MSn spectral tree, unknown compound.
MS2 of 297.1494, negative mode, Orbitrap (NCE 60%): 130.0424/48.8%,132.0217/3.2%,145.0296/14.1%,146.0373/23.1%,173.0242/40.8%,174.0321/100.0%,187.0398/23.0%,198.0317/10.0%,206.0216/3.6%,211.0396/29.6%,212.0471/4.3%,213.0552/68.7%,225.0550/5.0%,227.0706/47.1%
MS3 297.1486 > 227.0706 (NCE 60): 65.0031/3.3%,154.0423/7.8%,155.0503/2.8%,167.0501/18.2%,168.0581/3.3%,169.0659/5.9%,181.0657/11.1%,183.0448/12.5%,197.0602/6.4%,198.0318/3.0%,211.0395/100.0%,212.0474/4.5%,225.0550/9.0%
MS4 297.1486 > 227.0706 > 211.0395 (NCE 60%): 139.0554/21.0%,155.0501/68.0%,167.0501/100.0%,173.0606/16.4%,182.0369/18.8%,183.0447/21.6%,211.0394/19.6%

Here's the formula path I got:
C19H21O3- -(C5H10)-> C14H11O3- -(CH4)-> C13H7O3-
adduct: [M-H]-
formula: C19H22O3
name: Ostruthin
smiles: O=c1ccc2cc(CC=C(C)CCC=C(C)C)c(O)cc2o1
